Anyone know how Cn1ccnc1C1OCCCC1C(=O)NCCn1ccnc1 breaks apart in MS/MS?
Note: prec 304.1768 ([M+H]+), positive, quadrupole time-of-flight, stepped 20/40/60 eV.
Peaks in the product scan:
| m/z | rel. int. | ion |
|---|---|---|
| 83.0606 | 29 | C4H7N2+ |
| 126.0555 | 40 | C6H8NO2+ |
| 136.0766 | 7 | C8H10NO+ |
| 147.0906 | 9 | C9H11N2+ |
| 154.0870 | 68 | C8H12NO2+ |
| 193.0979 | 20 | C10H13N2O2+ |
| 236.1402 | 100 | C12H18N3O2+ |
| 304.1772 | 43 | C15H22N5O2+ |
CCS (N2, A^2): 160.8
